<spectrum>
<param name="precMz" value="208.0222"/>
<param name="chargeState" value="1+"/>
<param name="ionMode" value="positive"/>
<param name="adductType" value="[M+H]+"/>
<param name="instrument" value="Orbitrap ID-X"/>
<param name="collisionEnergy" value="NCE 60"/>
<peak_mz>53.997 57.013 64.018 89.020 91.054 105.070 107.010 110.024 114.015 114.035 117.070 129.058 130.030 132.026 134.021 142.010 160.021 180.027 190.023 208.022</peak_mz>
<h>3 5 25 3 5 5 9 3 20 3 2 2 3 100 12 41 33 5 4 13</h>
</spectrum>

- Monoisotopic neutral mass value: 207.0143
- What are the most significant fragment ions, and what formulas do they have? 160.021 C6H4F2NO2+, 142.010 C6H2F2NO+, 64.018 C4H2N+
- Top-ranked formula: C7H4F3NO3
- Proposed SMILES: O=C(O)c1ccc(C(F)(F)F)[nH]c1=O
